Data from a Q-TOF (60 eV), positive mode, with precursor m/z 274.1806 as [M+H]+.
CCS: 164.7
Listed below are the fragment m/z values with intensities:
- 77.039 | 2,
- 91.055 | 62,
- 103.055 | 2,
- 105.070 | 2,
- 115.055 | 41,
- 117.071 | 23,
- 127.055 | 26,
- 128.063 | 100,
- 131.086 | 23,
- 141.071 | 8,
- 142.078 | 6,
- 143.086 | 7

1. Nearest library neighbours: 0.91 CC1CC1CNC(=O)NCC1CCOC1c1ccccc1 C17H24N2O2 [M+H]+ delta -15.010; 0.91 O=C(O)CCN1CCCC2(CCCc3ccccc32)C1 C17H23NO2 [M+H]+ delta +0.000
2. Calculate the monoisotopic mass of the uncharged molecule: 273.1729
3. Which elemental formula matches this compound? C17H23NO2
4. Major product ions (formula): 143.086 C11H11+; 141.071 C11H9+; 131.086 C10H11+; 128.063 C10H8+; 127.055 C10H7+; 117.071 C9H9+; 115.055 C9H7+; 91.055 C7H7+
5. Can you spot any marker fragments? 91.055 = benzyl/tropylium; 77.039 = phenyl
6. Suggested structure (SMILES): CC(C(=O)O)N1CCCC2(CCCc3ccccc32)C1
7. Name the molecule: 2-{3,4-dihydro-2H-spiro[naphthalene-1,3'-piperidin]-1'-yl}propanoic acid
